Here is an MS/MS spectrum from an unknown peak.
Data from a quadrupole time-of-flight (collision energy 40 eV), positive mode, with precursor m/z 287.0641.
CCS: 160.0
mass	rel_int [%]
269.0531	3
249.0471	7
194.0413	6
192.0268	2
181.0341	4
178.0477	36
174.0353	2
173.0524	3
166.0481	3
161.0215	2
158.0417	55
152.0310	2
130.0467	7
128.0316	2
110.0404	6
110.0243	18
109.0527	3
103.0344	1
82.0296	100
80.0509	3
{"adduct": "[M+H]+", "formula": "C12H9F3N2O3", "rdbe": "8", "groups": "amide; phenol; benzene ring; trifluoromethyl", "smiles": "O=C(Cc1ccon1)Nc1ccc(O)c(C(F)(F)F)c1"}
